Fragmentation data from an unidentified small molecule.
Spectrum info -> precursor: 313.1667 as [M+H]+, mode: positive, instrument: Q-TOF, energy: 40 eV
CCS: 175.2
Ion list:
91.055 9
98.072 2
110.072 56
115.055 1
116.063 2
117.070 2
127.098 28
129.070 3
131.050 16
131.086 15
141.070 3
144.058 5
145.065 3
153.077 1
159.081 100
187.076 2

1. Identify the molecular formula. C17H20N4O2
2. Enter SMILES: c12ccccc1oc(CC)c2CC(=O)NCCc1ncn(C)n1
